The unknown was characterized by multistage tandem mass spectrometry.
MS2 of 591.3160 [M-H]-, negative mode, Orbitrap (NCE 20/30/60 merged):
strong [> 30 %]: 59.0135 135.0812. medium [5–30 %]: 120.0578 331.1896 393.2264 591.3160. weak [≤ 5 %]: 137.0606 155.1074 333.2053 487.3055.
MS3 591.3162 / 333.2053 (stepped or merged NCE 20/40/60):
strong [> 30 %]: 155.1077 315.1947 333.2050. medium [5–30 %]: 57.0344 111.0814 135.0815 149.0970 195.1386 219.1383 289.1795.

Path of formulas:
C32H47O10-, minus C12H18O6 gives C20H29O4-
Determine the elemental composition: C32H48O10. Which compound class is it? Prenol lipids / Triterpenoids. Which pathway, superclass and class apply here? Terpenoids > Triterpenoids > Cucurbitane triterpenoids. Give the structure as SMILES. O(C(C)=O)C(C)(C)CCC(=O)C(C)(O)C1C(O)CC2(C)C3CC=C(C(C)(C)C(=O)O)C(CC(=O)O)C3(C)C(=O)CC12C. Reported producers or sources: Trichosanthes cucumeroides.
